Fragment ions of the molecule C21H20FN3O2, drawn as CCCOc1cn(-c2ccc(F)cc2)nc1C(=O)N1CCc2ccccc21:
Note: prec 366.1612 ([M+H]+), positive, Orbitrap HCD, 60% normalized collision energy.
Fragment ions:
70.0647 [10%], 80.0491 [13%], 122.0398 [100%], 123.0350 [6%], 124.0554 [7%], 174.0713 [12%], 177.0460 [10%] "C9H6FN2O+", 192.0819 [8%], 205.0409 [84%] "C10H6FN2O2+", 219.0930 [8%] "C12H12FN2O+", 223.0517 [13%], 229.0775 [17%] "C13H10FN2O+"
